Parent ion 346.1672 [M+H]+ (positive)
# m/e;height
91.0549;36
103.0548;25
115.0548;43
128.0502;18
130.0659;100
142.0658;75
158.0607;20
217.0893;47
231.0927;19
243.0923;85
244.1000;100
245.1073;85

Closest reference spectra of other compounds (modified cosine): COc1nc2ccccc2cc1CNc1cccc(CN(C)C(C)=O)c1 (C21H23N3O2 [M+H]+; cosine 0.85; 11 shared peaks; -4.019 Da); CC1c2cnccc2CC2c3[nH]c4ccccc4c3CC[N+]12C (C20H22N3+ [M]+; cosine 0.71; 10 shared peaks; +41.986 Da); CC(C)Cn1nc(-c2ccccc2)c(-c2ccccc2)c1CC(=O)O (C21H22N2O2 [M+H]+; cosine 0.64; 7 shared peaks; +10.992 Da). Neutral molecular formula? C20H19N5O. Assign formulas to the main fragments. 245.1073 C17H13N2+, 244.1000 C17H12N2+, 243.0923 C17H11N2+, 217.0893 C16H11N+, 142.0658 C10H8N+, 130.0659 C9H8N+, 103.0548 C8H7+, 91.0549 C7H7+. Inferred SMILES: c1cccc2cc(CNc3cccc(Cn4cnnc4)c3)c(OC)nc12. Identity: N-[(2-methoxyquinolin-3-yl)methyl]-3-[(4H-1,2,4-triazol-4-yl)methyl]aniline. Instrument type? Bruker timsTOF Pro 2. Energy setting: 60 eV. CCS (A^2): 173.7.
